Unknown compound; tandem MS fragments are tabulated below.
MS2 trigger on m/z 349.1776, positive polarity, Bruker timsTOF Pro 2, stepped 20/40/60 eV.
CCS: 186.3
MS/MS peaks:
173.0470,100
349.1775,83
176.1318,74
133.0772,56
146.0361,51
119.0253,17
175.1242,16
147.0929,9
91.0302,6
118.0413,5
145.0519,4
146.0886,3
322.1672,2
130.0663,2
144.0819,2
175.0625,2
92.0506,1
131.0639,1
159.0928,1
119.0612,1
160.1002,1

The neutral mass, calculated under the [M+H]+ assumption, is 349.1776 - 1.0073 = 348.1703 Da.
54 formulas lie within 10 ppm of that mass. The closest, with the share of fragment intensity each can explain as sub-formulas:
C19H20N6O +1.3 ppm, 99%
C16H21FN6O2 -1.9 ppm, 99%
C17H25N4O2P -3.4 ppm, 99%
Tied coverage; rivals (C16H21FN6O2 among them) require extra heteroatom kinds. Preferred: C19H20N6O, +1.3 ppm, RDBE 13.
Given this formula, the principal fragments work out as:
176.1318 C11H16N2+, loss of C8H5N4O
175.1242 C11H15N2+, loss of C8H6N4O
173.0470 C8H5N4O+, loss of C11H16N2
147.0929 C9H11N2+, loss of C10H10N4O
145.0519 C7H5N4+, loss of C12H16N2O
133.0772 C8H9N2+, loss of C11H12N4O
119.0253 C6H3N2O+, loss of C13H18N4
91.0302 C5H3N2+, loss of C14H18N4O
Conclusion: 1,3-dimethyl-5-[6-(1H-1,2,4-triazol-1-yl)pyridine-3-carbonyl]-2,3,4,5-tetrahydro-1H-1,5-benzodiazepine, C19H20N6O, CC1CN(C)c2ccccc2N(C(=O)c2ccc(-n3cncn3)nc2)C1.
